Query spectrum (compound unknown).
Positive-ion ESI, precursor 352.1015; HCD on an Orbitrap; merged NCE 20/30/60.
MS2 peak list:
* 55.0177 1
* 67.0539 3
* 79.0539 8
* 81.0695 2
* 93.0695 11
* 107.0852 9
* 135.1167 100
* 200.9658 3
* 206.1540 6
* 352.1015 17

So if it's [M+H]+, the molecule itself is 352.1015 - 1.0073 = 351.0942 Da.
Elemental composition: C16H22BrN3O, -1.1 ppm, RDBE 7.
Can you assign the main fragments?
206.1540 C13H20NO+, loss of C3H3BrN2
200.9658 C6H6BrN2O+, loss of C10H17N
135.1167 C10H15+, loss of C6H8BrN3O
107.0852 C8H11+, loss of C8H12BrN3O
93.0695 C7H9+, loss of C9H14BrN3O
79.0539 C6H7+, loss of C10H16BrN3O
Best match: O=C(CCn1cc(Br)cn1)NC12CC3CC(CC(C3)C1)C2 [C16H22BrN3O]
